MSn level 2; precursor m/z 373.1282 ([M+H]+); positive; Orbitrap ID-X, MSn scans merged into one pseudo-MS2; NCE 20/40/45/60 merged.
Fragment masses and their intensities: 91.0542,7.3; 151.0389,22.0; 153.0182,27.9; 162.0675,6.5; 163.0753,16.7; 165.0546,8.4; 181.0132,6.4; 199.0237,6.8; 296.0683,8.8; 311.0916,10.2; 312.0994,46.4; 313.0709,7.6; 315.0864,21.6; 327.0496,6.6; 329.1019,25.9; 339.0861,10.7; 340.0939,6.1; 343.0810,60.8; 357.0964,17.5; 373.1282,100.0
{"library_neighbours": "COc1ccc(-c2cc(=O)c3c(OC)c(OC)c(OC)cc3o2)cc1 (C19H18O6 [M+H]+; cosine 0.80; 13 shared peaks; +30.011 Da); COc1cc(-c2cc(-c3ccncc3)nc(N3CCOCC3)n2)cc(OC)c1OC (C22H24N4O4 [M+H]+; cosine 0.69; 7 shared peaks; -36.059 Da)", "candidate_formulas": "C20H20O7 (+0.1 ppm), C13H26ClN2O6P (-2.1 ppm), C18H26Cl2N2S (+4.2 ppm), C19H23F3S2 (+4.3 ppm), C10H21FN6O6S (-4.9 ppm); 61 CHNOPSFCl formulas within 5 ppm", "formula": "C20H20O7", "class": "O-methylated flavonoids", "smiles": "COc1ccc(-c2cc(=O)c3c(OC)c(OC)c(OC)cc3o2)cc1OC", "name": "Sinensetin"}
